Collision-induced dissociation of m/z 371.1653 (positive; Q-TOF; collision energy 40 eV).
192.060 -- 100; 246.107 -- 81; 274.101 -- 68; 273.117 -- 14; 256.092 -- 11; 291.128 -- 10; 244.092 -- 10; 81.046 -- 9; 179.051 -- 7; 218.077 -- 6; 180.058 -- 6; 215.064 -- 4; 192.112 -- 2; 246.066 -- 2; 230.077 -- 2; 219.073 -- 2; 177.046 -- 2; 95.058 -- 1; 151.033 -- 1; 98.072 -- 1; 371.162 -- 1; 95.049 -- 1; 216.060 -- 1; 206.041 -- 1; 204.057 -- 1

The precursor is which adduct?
[M+H]+
Which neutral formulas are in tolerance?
C18H22N6OS (+1.2 ppm), C12H24F2N6O3S (-5.0 ppm), C15H18N10O2 (-9.2 ppm); 83 CHNOPSFCl formulas within 10 ppm
Which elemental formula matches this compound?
C18H22N6OS
Compound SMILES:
Cc1sc2ncnc(N3CCC(C(=O)NCc4c[nH]cn4)CC3)c2c1C
